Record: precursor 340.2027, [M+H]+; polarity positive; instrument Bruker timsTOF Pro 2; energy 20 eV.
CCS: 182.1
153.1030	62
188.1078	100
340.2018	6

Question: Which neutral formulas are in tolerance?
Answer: C20H25N3O2 (+2.2 ppm), C10H26FN9OS (-3.2 ppm), C15H26ClN7 (+4.7 ppm), C13H22FN9O (+6.7 ppm), C17H26F5N (-9.2 ppm); 29 CHNOPSFCl formulas within 10 ppm
Question: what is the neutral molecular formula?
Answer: C20H25N3O2
Question: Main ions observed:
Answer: 188.1078 C12H14NO+, 153.1030 C8H13N2O+
Question: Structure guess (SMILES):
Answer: CC(NCc1noc2c1CCCC2)c1cccc(N2CCCC2=O)c1
